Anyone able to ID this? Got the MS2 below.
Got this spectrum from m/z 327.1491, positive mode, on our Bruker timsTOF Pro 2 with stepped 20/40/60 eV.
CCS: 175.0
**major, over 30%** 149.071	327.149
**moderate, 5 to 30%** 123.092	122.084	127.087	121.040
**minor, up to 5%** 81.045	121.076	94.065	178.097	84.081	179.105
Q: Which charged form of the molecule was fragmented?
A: [M+H]+
Q: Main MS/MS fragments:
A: 149.071 C8H9N2O+, 127.087 C6H11N2O+, 123.092 C7H11N2+, 122.084 C7H10N2+, 121.040 C6H5N2O+
Q: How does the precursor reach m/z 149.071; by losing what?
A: C6H14N2O2S
Q: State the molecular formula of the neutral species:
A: C14H22N4O3S
Q: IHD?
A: 6
Q: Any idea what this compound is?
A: N-{[(2R)-1-methanesulfonylpyrrolidin-2-yl]methyl}-4H,5H,6H,7H-pyrazolo[1,5-a]pyridine-3-carboxamide
Q: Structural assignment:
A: n12ncc(C(=O)NCC3CCCN3S(C)(=O)=O)c1CCCC2
